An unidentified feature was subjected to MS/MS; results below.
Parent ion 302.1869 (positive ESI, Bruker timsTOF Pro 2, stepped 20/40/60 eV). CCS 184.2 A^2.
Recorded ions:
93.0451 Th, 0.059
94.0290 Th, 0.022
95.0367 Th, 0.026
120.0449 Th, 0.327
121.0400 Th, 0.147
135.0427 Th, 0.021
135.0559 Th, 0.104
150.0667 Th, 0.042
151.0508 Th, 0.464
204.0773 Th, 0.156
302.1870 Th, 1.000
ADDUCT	[M+H]+
NEUTRAL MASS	301.1790
PRECURSOR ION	C17H24N3O2+
FRAGMENTS	204.0773 C10H10N3O2+, 135.0559 C7H7N2O+, 121.0400 C6H5N2O+, 120.0449 C7H6NO+, 93.0451 C5H5N2+
FORMULA	C17H23N3O2
RDBE	8
GROUPS	methoxy; pyridine
SMILES	n1c(-c2ccncc2OC)noc1C(CC)CC1CCCC1
